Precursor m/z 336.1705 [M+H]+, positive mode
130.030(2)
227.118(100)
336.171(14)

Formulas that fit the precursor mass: C12H22F5N3O2 (0.0 ppm), C20H21N3O2 (-0.5 ppm), C10H19F2N9O2 (+0.7 ppm), C14H26ClF4NO (-2.0 ppm); 19 CHNOPSFCl formulas within 5 ppm. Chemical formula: C20H21N3O2. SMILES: Cc1cccc(OCC2CCCN(C(=O)c3cccc(C#N)c3)C2)n1. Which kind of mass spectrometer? Orbitrap ID-X. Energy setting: 15% (normalized).
